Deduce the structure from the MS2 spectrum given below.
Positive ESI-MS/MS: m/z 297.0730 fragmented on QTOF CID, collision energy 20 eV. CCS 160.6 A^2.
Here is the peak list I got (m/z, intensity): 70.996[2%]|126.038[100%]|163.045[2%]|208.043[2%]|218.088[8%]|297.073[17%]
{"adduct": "[M+H]+", "formula": "C13H16N2O2S2", "name": "N-[(2-ethyl-1,3-thiazol-4-yl)methyl]-2-methanesulfonylaniline", "smiles": "CCc1nc(CNc2ccccc2S(C)(=O)=O)cs1"}
